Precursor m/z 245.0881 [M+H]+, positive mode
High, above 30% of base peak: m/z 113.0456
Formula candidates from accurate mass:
C8H12N4O5 (+0.2 ppm), C6H14F2N4O2S (+1.1 ppm), C14H10F2N2 (-1.6 ppm), C11H17ClN2S (+3.0 ppm), C9H16N4S2 (-3.3 ppm); 8 CHNOPSFCl formulas within 5 ppm
Proposed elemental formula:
C8H12N4O5
Which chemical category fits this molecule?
Organooxygen compounds / Carbohydrates and carbohydrate conjugates
NPClassifier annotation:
Carbohydrates > Nucleosides
Predicted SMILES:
Nc1ncn(C2OC(CO)C(O)C2O)c(=O)n1
Compound:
5-azacytidine
Which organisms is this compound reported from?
Streptomyces sparsogenes
MS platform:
Orbitrap ID-X
Collision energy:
NCE 20%
